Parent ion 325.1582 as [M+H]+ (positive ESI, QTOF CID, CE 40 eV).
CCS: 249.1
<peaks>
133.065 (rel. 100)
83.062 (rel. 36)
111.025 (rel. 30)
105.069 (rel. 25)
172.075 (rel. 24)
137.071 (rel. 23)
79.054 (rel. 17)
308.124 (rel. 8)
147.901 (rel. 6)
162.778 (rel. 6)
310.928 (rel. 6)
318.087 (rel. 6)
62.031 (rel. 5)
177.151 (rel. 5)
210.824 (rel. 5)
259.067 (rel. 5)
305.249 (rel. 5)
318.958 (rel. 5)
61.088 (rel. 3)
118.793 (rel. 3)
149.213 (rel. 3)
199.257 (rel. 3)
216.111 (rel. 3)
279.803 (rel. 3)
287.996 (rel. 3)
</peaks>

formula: C16H24N2O3S
smiles: CN(C1CCCCC1)S(=O)(=O)NC1CCc2c(O)cccc21
name: N-cyclohexyl-N-methyl[(4-hydroxy-2,3-dihydro-1H-inden-1-yl)amino]sulfonamide
